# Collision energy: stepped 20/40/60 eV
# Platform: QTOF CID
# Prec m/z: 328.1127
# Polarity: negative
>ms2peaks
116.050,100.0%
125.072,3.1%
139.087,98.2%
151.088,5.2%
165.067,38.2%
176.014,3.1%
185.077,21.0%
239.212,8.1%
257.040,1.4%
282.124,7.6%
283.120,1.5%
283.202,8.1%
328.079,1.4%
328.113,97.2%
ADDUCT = [M-H]-
FORMULA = C17H19N3O2S
SMILES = O=C(NCC1CC1)C1CSCN1C(=O)c1c[nH]c2ccccc12
